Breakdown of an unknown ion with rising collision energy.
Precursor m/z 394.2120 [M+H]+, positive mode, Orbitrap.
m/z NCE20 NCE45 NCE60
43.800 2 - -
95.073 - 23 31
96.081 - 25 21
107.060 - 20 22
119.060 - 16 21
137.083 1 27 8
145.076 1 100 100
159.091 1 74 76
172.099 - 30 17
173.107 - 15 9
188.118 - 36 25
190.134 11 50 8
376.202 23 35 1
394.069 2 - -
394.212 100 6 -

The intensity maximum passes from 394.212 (C23H28N3O3+) at low energy to 145.076 (C9H9N2+) at high energy.
Fragments	376.202 C23H26N3O2+; 190.134 C11H16N3+; 188.118 C11H14N3+; 173.107 C11H13N2+; 172.099 C11H12N2+; 159.091 C10H11N2+; 145.076 C9H9N2+; 137.083 C8H11NO+
Formula	C23H27N3O3
Smiles	CC1(C)Cc2cccc(OCC(=O)N3CCC4CN(c5ccccn5)CC43)c2O1
